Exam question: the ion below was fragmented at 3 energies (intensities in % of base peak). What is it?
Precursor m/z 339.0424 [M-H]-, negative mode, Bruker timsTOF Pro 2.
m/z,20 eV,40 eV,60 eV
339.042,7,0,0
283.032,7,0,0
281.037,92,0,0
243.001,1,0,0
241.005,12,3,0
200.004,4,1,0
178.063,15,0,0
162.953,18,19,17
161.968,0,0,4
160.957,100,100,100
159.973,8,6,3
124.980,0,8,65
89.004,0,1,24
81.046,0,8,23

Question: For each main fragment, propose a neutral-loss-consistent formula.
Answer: 281.037 C12H11Cl2N4-, 160.957 C6H3Cl2O-, 124.980 C6H2ClO-, 89.004 C6HO-
Question: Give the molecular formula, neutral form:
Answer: C14H14Cl2N4O2
Question: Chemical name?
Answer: N-[(4-cyclopropyl-4H-1,2,4-triazol-3-yl)methyl]-2-(3,5-dichlorophenoxy)acetamide
Question: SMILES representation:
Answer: O=C(COc1cc(Cl)cc(Cl)c1)NCc1nncn1C1CC1
